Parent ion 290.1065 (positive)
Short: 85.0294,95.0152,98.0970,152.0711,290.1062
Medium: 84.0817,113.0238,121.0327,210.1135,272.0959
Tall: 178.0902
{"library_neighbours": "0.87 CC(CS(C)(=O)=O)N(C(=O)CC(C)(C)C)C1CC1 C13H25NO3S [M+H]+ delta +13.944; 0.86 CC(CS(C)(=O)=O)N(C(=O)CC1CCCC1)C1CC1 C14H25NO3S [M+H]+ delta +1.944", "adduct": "[M+H]+", "candidate_formulas": "C14H21Cl2NO (-2.8 ppm), C12H19NO5S (+2.9 ppm), C9H17F2NO7 (+6.6 ppm); 33 CHNOPSFCl formulas within 10 ppm", "formula": "C12H19NO5S", "fragments": "272.0959 C12H18NO4S+; 210.1135 C11H16NO3+; 178.0902 C7H16NO2S+; 121.0327 C4H9O2S+; 113.0238 C5H5O3+", "smiles": "CC(CS(C)(=O)=O)N(C(=O)C1CC1C(=O)O)C1CC1", "instrument": "Bruker timsTOF Pro 2", "collision_energy": "stepped 20/40/60 eV", "ccs": "159.3"}
